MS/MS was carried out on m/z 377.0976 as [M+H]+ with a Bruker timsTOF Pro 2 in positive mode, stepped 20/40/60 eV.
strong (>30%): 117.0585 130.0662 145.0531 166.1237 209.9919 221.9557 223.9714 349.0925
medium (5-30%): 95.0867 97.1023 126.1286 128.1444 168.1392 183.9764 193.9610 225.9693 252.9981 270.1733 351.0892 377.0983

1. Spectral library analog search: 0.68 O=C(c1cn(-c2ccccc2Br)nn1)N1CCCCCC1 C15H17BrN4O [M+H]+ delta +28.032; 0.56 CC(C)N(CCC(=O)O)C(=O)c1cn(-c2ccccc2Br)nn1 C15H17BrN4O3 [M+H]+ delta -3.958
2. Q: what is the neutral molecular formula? C17H21BrN4O
3. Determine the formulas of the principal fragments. 145.0531 C7H5N4+, 128.1444 C8H18N+, 126.1286 C8H16N+, 97.1023 C7H13+, 95.0867 C7H11+
4. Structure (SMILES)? CN(CC1CCCCC1)C(=O)c1cn(-c2ccccc2Br)nn1
